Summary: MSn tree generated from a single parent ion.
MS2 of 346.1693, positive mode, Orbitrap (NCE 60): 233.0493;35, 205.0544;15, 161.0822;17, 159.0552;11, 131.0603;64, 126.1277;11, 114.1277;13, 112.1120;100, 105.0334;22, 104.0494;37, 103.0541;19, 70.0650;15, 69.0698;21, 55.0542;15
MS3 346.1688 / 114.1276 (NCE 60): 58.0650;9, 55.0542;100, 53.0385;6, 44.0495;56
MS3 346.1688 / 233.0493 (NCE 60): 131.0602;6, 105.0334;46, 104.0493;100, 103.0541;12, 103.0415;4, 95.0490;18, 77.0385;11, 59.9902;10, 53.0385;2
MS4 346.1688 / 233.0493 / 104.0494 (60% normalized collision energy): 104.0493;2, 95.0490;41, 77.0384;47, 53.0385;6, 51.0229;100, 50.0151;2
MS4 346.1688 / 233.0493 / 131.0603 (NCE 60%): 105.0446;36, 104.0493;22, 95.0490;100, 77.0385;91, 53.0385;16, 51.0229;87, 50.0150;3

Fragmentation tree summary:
C17H24N5OS+, minus C10H8N4OS gives C7H16N+
C17H24N5OS+, minus C7H15N gives C10H9N4OS+, minus C3H3N3OS gives C7H6N+
Adduct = [M+H]+
Formula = C17H23N5OS
Smiles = CC1CCCC(C)N1C(=O)CSc1nnc(-c2ccccc2)n1N
Name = 2-[(4-amino-5-phenyl-4H-1,2,4-triazol-3-yl)sulfanyl]-1-(2,6-dimethylpiperidin-1-yl)ethanone
